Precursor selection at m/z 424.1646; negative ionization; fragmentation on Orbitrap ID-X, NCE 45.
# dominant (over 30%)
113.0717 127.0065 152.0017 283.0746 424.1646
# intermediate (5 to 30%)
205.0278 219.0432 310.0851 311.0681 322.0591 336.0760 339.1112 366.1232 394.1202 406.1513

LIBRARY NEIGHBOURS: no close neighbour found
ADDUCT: [M-H]-
CANDIDATE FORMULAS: C11H21F6N9O2 (-0.9 ppm), C13H28ClN9O3S (-1.3 ppm), C21H24ClN7O (-2.8 ppm); 76 CHNOPSFCl formulas within 5 ppm
FORMULA: C21H24ClN7O
NAME: Vps34-IN-1
SMILES: n1c(NCC(C)(C)O)ncc(-c2ccnc(Nc3ccnc(Cl)c3)n2)c1CC1CC1
